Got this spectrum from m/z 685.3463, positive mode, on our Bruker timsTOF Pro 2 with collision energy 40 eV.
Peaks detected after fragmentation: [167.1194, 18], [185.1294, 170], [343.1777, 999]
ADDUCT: [2M+H]+
FORMULA: C18H22N4O3
PRECURSOR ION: C36H45N8O6+
FRAGMENTS: 343.1777 C18H23N4O3+; 185.1294 C9H17N2O2+
SMILES: CNC(=O)C12CCOCC1CN(C(=O)Cc1ccc3cn[nH]c3c1)C2
NAME: (3aR,7aR)-2-[2-(1H-indazol-6-yl)acetyl]-N-methyl-octahydropyrano[3,4-c]pyrrole-7a-carboxamide
